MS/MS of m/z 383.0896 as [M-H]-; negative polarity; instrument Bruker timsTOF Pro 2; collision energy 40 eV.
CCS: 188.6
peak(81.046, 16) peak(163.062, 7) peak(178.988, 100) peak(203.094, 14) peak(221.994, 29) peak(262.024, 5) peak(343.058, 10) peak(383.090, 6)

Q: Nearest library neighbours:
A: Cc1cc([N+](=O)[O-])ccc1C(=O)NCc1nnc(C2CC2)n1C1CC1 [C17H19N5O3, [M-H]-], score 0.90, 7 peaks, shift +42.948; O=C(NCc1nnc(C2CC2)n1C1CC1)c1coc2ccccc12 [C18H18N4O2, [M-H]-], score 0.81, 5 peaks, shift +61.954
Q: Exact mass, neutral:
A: 384.0965
Q: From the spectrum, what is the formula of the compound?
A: C17H16ClF3N4O
Q: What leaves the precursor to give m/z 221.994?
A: C9H11N3
Q: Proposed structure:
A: O=C(NCc1nnc(C2CC2)n1C1CC1)c1cc(Cl)cc(C(F)(F)F)c1
